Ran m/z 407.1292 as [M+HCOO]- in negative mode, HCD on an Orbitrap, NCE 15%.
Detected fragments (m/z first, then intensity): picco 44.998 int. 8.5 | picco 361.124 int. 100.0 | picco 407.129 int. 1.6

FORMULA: C18H20ClFN4O
SMILES: n12c(C)nnc1CCC(C(=O)NCC1(c3ccc(F)cc3Cl)CC1)C2
